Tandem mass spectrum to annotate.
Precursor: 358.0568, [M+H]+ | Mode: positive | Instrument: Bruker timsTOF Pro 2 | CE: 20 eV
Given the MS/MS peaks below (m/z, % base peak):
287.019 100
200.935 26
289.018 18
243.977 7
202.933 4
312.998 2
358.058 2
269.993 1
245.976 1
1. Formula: C14H17BrFN3O2
2. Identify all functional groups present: amide; urea; benzene ring; piperazine; aryl fluoride; aryl bromide
3. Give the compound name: 4-(4-bromo-3-fluorobenzoyl)-N-ethylpiperazine-1-carboxamide
4. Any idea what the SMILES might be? CCNC(=O)N1CCN(C(=O)c2ccc(Br)c(F)c2)CC1
